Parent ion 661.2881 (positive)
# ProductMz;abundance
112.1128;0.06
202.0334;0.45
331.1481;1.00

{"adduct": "[2M+H]+", "neutral_mass": "330.1402", "formula": "C18H22N2O2S", "precursor_ion": "C36H45N4O4S2+", "fragments": "202.0334 C11H8NOS+, 112.1128 C7H14N+", "smiles": "Cc1nc(-c2ccc(C(=O)N3CCCCCC3CO)cc2)cs1", "name": "{1-[4-(2-methyl-1,3-thiazol-4-yl)benzoyl]azepan-2-yl}methanol", "instrument": "Bruker timsTOF Pro 2", "collision_energy": "20/40/60 eV combined", "ccs": "257.8"}
